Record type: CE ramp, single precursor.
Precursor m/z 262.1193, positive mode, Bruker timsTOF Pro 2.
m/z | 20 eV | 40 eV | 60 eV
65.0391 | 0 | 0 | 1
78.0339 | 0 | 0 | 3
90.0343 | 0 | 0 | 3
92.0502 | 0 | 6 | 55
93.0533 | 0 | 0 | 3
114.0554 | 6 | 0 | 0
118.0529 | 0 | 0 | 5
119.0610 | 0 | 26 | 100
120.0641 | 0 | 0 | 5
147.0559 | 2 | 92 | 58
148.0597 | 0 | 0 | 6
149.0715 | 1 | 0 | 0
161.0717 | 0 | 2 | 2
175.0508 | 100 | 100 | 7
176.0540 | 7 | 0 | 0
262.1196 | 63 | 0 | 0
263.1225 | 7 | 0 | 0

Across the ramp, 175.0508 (C9H7N2O2+) is the base peak at the low end and 119.0610 (C7H7N2+) at the high end.
Ion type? [M+H]+. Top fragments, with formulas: 175.0508 C9H7N2O2+, 147.0559 C8H7N2O+, 119.0610 C7H7N2+. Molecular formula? C13H15N3O3. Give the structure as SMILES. COC1CN(C(=O)c2ccc3c(c2)[nH]c(=O)n3C)C1.
